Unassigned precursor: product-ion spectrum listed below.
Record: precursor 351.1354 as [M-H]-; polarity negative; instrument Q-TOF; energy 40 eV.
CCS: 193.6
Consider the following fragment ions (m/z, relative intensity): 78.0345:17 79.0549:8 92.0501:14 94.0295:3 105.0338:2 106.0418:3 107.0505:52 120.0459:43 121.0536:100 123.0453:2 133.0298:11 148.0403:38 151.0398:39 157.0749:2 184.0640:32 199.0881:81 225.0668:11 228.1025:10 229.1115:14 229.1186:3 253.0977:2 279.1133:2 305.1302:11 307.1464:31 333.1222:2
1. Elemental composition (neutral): C20H20N2O4
2. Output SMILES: Cc1cc(NC(=O)C2CC=CCC2C(=O)O)ccc1Oc1cccnc1
